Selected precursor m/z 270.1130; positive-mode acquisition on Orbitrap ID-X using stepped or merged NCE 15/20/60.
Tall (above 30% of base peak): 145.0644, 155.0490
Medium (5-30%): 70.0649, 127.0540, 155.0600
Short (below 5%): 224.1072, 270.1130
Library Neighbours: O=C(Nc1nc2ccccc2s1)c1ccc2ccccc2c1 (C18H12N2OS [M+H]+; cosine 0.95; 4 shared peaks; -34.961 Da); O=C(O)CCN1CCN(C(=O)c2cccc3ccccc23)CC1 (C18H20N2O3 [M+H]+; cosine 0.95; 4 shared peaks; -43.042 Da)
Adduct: [M+H]+
Formula: C16H15NO3
Precursor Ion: C16H16NO3+
Smiles: O=C(NC1(C(=O)O)CCC1)c1ccc2ccccc2c1
